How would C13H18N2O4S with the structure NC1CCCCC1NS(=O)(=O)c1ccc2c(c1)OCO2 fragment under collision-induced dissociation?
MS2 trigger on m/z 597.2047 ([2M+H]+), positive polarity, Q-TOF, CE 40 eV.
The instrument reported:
{"productMz": [81.0701, 98.0974, 168.9965, 202.0183, 299.1062],
 "int": [2, 8, 6, 3, 100],
 "annotation": ["C6H9+", "C6H12N+", "C7H5O3S+", "C7H8NO4S+", "C13H19N2O4S+"]}
Collision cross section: 238.1
